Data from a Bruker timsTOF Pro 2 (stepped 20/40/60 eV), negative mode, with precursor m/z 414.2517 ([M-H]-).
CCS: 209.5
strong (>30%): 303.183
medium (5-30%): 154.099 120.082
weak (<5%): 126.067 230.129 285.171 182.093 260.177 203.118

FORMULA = C22H33N5O3
PRECURSOR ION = C22H32N5O3-
RDBE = 9
GROUPS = amide, imide, tertiary amine, urea, benzene ring, piperazine
SMILES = Cc1cccc(NC(=O)CN2CCN(CC(=O)NC(=O)NC3CCCC3)CC2)c1C
NAME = 2-(4-{2-[(cyclopentylcarbamoyl)amino]-2-oxoethyl}piperazin-1-yl)-N-(2,3-dimethylphenyl)acetamide
